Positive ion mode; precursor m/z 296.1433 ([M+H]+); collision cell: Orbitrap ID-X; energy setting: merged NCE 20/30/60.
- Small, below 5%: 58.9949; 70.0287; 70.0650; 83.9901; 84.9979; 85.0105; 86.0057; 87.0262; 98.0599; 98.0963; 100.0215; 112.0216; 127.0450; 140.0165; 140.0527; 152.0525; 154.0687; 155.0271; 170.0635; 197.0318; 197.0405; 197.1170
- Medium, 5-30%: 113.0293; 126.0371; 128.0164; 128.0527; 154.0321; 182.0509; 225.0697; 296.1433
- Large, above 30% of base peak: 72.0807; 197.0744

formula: C14H21N3O2S
smiles: CC(NC(=O)c1cnc(C(C)C)s1)C(=O)N1CCCC1
name: N-[(2S)-1-oxo-1-(pyrrolidin-1-yl)propan-2-yl]-2-(propan-2-yl)-1,3-thiazole-5-carboxamide
